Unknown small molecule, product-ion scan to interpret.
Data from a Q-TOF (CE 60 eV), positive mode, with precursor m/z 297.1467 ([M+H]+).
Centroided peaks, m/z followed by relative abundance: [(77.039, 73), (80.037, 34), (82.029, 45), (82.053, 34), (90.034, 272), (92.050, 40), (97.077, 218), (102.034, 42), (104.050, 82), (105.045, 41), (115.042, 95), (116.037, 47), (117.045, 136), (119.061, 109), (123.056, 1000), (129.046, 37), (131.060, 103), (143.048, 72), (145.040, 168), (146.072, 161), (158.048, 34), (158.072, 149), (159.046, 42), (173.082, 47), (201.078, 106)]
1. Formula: C15H16N6O
2. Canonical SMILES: Cc1cc(C(=O)Nc2cccc(-c3ncn(C)n3)c2)n(C)n1
